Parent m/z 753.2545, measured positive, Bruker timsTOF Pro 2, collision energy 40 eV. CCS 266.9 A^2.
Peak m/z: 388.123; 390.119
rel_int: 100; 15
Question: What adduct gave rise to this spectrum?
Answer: [2M+Na]+
Question: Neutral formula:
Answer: C15H27NO5S2
